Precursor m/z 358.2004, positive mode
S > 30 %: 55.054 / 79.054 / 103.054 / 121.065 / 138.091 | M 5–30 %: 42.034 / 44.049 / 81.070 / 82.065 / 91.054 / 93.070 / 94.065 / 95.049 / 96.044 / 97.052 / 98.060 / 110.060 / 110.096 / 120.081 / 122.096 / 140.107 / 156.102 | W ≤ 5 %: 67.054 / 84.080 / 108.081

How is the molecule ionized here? [M]+. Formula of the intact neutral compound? C21H28NO4+. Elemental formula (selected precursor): C21H28NO4+. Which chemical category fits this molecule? Organic acids and derivatives > Hydroxy acids and derivatives > Beta hydroxy acids and derivatives. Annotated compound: cimetropium. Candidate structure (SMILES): C12OC1C1CC(OC(=O)C(CO)c3ccccc3)CC2[N+]1(C)CC1CC1. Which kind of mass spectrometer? Orbitrap ID-X. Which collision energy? NCE 60%.
